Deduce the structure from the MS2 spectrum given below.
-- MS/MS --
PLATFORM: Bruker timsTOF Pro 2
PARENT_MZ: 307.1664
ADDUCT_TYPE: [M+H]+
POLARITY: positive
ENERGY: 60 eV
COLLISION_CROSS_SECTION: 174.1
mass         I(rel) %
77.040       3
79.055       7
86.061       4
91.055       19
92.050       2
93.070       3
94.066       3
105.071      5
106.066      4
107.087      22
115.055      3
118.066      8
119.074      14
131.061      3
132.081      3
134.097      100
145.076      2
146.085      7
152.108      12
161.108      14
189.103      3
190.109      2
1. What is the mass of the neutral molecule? 306.1580
2. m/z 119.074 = C8H9N+
3. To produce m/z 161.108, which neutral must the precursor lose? C6H10O4
4. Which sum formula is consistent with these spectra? C16H22N2O4
5. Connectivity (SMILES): n1cc(C(C)(C)C)ccc1C(=O)N1CCOCC1CC(=O)O
